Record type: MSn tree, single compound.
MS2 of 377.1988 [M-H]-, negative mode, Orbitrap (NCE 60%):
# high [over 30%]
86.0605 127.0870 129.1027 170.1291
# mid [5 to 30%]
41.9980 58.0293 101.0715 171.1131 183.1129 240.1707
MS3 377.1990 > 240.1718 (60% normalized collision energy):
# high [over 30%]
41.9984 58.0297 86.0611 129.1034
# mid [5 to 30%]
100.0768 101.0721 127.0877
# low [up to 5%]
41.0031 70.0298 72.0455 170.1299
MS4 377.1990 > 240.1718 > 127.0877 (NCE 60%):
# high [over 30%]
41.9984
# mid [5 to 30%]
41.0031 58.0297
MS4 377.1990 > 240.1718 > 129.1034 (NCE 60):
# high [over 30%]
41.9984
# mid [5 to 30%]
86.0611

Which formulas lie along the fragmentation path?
C19H26FN4O3- -(C7H4FNO)-> C12H22N3O2- -(C6H11NO)-> C6H11N2O-
C19H26FN4O3- -(C7H4FNO)-> C12H22N3O2- -(C6H9NO)-> C6H13N2O-
1. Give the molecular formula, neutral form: C19H27FN4O3
2. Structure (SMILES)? CC(C)C(=O)NCCNC(=O)C1CCCN(C(=O)Nc2ccccc2F)C1
